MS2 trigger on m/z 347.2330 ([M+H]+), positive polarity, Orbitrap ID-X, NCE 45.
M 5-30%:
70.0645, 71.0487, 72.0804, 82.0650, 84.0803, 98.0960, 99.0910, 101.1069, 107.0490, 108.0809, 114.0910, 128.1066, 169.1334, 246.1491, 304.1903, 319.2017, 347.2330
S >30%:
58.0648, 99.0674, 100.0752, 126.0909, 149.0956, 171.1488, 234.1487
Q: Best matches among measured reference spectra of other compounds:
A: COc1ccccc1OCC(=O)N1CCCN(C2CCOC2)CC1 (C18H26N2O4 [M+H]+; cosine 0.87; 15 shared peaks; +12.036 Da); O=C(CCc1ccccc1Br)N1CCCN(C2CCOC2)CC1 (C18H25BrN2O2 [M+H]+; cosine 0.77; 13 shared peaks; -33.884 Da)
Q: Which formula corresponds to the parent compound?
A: C20H30N2O3
Q: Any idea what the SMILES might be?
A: CC(C)c1ccc(OCC(=O)N2CCCN(C3CCOC3)CC2)cc1
